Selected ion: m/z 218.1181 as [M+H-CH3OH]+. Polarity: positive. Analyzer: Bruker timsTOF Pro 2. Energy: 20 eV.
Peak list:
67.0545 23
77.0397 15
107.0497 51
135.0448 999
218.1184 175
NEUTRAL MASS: 249.1365
FORMULA: C14H19NO3
FRAGMENTS: 135.0448 C8H7O2+; 107.0497 C7H7O+
SMILES: N(CC(OC)C1CC1)C(=O)c1cccc(OC)c1
